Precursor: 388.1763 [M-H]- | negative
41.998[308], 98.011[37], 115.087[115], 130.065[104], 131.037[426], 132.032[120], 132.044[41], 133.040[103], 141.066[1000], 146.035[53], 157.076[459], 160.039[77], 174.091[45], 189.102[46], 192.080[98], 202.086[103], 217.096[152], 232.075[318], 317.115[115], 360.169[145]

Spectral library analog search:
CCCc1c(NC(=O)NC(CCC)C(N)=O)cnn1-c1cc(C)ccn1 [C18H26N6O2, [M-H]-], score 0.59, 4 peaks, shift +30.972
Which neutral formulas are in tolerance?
C18H28FNO7 (-3.6 ppm), C11H29Cl2N9O2 (+3.7 ppm), C22H23N5O2 (-4.1 ppm); 37 CHNOPSFCl formulas within 5 ppm
Which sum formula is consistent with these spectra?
C22H23N5O2
Major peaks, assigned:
174.091 C9H10N4-, 157.076 C10H9N2-, 146.035 C7H4N3O-, 130.065 C9H8N-, 41.998 CNO-
Neutral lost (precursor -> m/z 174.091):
C13H12NO2
How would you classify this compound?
Organoheterocyclic compounds / Benzo-1,2,3-triazines
Canonical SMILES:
CC(C)C(C(=O)NCCc1c[nH]c2ccccc12)n1nnc2ccccc2c1=O
Chemical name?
EiM07-17983
Instrument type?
Orbitrap ID-X
Collision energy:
NCE 30
